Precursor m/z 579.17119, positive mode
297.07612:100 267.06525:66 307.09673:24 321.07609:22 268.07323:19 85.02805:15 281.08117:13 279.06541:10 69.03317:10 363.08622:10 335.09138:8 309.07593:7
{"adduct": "[M+H]+", "formula": "C27H30O14", "precursor_ion": "C27H31O14+", "fragments": "321.07609 C19H13O5+; 297.07612 C17H13O5+; 267.06525 C16H11O4+", "smiles": "O=c1c(-c2ccc(OC3OC(CO)C(O)C(O)C3O)cc2)coc2c(C3OC(CO)C(O)C(O)C3O)c(O)ccc12", "instrument": "Orbitrap ID-X", "collision_energy": "NCE 60"}
